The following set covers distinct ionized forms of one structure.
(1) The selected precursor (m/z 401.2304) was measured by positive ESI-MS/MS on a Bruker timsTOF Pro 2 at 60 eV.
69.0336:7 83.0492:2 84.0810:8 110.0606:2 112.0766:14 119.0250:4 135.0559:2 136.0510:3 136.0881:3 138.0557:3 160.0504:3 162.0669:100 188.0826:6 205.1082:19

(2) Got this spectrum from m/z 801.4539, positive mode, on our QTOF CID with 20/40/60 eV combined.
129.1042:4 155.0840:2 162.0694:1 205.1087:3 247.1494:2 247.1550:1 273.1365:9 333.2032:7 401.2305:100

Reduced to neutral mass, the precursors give 400.2231 from 401.2304 as [M+H]+, 400.2233 from 801.4539 as [2M+H]+.
FORMULA	C20H28N6O3
FRAGMENTS	from the [2M+H]+ precursor, 401.2305 C20H29N6O3+, 333.2032 C16H25N6O2+, 205.1087 C10H13N4O+, 129.1042 C6H13N2O+
SMILES	CC1CN(C(=O)Nc2ccc(N3CCN(C(=O)C4CC4)CC3)nc2)CC1C(N)=O
